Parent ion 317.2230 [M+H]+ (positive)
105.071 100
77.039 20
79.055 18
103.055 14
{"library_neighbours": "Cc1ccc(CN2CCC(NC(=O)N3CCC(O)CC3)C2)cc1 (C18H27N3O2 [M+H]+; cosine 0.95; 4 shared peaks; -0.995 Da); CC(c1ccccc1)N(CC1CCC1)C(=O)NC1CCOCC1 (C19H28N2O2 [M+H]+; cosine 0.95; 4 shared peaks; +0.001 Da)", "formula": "C19H28N2O2", "precursor_ion": "C19H29N2O2+", "fragments": "105.071 C8H9+, 79.055 C6H7+, 77.039 C6H5+", "groups": "amide; tertiary amine; benzene ring; pyrrolidine", "smiles": "Cc1ccccc1CN1CCCC1C(=O)NCC1CCOCC1", "instrument": "Bruker timsTOF Pro 2", "collision_energy": "60 eV", "ccs": "179.1"}
